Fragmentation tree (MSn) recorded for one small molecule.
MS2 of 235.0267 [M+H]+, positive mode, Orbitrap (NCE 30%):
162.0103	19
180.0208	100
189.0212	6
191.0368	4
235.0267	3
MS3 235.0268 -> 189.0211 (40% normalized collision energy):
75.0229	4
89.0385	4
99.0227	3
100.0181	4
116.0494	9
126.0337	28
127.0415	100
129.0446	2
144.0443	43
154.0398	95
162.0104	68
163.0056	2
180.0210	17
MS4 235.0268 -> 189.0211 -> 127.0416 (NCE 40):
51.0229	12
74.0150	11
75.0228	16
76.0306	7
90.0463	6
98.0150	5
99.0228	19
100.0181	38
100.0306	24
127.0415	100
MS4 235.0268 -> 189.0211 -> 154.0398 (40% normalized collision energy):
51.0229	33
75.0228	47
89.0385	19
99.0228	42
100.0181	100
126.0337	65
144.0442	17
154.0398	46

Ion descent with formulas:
C11H8ClN2O2+ -(CH2O2)-> C10H6ClN2+
Question: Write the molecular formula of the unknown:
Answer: C11H7ClN2O2
Question: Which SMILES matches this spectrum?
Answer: c1(-c2ccccc2Cl)cc(C(=O)O)ncn1
